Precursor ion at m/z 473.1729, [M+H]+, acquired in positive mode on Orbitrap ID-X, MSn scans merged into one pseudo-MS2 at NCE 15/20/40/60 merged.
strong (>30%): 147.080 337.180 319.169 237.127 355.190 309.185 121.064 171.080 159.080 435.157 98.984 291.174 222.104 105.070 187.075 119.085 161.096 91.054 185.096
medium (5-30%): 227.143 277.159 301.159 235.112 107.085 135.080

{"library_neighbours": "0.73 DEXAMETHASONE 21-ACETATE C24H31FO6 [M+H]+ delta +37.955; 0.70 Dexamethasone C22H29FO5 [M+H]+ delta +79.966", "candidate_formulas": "C16H33Cl2F3N4O2S (+0.6 ppm), C22H30FO8P (-1.3 ppm), C12H23ClF6N10O (+1.5 ppm), C26H25N4O3P (-1.7 ppm), C16H28F3N6O3PS (+4.9 ppm); 153 CHNOPSFCl formulas within 5 ppm", "formula": "C22H30FO8P", "fragments": "355.190 C22H27O4+; 337.180 C22H25O3+; 319.169 C22H23O2+; 309.185 C21H25O2+; 237.127 C17H17O+; 171.080 C12H11O+; 147.080 C10H11O+; 121.064 C8H9O+", "smiles": "CC1CC2C3CCC4=CC(=O)C=CC4(C)C3(F)C(O)CC2(C)C1(O)C(=O)COP(=O)(O)O"}
